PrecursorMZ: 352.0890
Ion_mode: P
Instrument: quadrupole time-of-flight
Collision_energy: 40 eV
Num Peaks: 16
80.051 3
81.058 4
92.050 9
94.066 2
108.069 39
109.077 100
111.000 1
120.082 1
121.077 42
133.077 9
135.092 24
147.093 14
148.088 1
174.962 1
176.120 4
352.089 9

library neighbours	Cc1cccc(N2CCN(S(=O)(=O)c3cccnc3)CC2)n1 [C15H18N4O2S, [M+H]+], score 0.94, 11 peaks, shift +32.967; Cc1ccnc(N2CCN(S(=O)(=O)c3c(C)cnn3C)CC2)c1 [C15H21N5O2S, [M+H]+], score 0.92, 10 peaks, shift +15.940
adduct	[M+H]+
neutral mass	351.0808
candidate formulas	C9H18ClN9S2 (+0.6 ppm), C16H18ClN3O2S (+2.6 ppm), C12H22N3O3PS2 (-6.5 ppm); 106 CHNOPSFCl formulas within 10 ppm
formula	C16H18ClN3O2S
fragments	135.092 C8H11N2+; 121.077 C7H9N2+; 109.077 C6H9N2+; 108.069 C6H8N2+; 92.050 C6H6N+
smiles	Cc1cccc(N2CCN(S(=O)(=O)c3ccc(Cl)cc3)CC2)n1
name	1-(4-chlorobenzenesulfonyl)-4-(6-methylpyridin-2-yl)piperazine
